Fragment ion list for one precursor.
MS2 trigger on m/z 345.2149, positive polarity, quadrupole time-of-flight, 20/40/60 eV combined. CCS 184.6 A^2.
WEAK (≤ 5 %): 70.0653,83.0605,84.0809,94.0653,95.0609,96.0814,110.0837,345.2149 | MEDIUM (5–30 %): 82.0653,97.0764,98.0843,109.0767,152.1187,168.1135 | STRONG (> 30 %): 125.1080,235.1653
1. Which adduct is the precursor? [M+H]+
2. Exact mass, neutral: 344.2073
3. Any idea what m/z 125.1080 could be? C7H13N2+
4. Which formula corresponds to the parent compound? C16H24N8O
5. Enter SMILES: CC(c1nc(C2CC2)no1)N1CCN(Cc2nnnn2C2CC2)CC1
